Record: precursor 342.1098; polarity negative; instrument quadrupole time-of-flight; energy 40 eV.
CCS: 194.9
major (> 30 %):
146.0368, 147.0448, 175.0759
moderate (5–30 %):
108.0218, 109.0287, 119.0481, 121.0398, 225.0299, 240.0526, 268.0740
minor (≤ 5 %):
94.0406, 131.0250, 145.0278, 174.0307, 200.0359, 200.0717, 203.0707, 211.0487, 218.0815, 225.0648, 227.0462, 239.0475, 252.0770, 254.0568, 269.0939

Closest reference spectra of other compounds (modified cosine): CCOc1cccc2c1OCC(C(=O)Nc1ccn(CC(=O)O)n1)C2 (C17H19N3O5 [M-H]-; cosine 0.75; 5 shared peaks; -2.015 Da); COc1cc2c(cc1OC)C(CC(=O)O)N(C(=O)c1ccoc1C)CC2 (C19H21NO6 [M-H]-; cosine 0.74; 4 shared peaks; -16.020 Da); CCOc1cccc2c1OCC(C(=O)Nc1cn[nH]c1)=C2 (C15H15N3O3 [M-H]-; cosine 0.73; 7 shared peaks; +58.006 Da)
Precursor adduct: [M-H]-
What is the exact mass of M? 343.1168
Candidate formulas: C9H19ClFN7O4 (-0.1 ppm), C17H17N3O5 (+0.7 ppm), C13H21N5O2S2 (+9.9 ppm); 72 CHNOPSFCl formulas within 10 ppm
Which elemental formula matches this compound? C17H17N3O5
Suggested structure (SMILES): CCOc1cccc2c1OCC(C(=O)Nc1ccn(CC(=O)O)n1)=C2
